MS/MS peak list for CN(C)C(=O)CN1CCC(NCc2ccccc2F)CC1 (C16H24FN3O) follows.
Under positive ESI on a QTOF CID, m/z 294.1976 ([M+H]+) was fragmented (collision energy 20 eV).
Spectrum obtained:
strong (>30%): 294.1978 169.1343
medium (5-30%): 96.0812 221.1453 178.1037
weak (<5%): 115.0874
CCS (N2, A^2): 167.7
